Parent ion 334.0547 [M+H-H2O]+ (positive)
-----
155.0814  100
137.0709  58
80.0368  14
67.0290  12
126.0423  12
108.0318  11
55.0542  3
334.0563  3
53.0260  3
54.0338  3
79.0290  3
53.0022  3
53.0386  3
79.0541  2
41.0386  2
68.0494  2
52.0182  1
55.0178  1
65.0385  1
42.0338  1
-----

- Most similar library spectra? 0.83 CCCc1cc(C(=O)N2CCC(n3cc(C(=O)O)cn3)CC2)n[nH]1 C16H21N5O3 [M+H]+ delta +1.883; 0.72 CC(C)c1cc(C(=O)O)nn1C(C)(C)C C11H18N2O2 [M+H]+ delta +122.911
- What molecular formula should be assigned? C15H18BrN3O2
- Major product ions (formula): 137.0709 C7H9N2O+, 108.0318 C5H4N2O+, 80.0368 C4H4N2+, 67.0290 C3H3N2+
- Compound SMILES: CCCc1cc(C(=O)NCC(O)c2cccc(Br)c2)n[nH]1
- MS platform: Orbitrap ID-X, MSn scans merged into one pseudo-MS2
- Energy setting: NCE 20/30/40/60 merged
